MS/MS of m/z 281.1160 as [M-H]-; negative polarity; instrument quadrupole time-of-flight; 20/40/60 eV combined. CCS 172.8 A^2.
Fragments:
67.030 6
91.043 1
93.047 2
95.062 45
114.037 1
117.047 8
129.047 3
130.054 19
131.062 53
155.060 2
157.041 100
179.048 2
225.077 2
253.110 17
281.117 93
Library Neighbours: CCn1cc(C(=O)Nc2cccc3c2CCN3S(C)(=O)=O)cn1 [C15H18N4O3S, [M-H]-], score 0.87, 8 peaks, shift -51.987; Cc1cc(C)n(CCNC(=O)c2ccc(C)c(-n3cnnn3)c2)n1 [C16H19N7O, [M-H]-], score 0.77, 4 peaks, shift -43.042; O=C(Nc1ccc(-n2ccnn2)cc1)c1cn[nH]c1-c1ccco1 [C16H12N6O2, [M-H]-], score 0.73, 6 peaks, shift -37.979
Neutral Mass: 282.1229
Formula: C14H14N6O
Fragments: 95.062 C5H7N2-, 67.030 C3H3N2-
Rdbe: 11
Groups: amide, benzene ring, pyrazole
Smiles: n1(CC)cc(C(=O)Nc2ccc(-n3ccnn3)cc2)cn1
